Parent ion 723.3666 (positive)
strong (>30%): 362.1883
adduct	[2M+H]+
formula	C22H23N3O2
precursor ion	C44H47N6O4+
fragments	362.1883 C22H24N3O2+
instrument	Bruker timsTOF Pro 2
collision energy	20 eV
ccs	274.1
